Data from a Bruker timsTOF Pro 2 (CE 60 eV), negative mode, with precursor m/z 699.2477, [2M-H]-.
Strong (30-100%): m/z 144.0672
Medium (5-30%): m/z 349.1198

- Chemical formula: C17H19FN2O5
- Which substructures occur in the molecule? carboxylic acid, amide, lactam, alcohol, benzene ring, piperidine, aryl fluoride
- Structure, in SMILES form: O=C(C1CCN(c2ccc(F)cc2)C1=O)N1CCC(O)(C(=O)O)CC1
